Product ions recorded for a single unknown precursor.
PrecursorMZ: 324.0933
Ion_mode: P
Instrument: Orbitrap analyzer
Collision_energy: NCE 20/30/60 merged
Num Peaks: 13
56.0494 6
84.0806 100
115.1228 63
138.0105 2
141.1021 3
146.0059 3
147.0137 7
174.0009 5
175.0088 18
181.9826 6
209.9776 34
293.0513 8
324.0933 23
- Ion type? [M+H]+
- Give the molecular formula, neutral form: C15H18ClN3OS
- Which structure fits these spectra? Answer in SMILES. CNC1CCCN(C(=O)c2c[nH]cc2-c2ccc(Cl)s2)C1
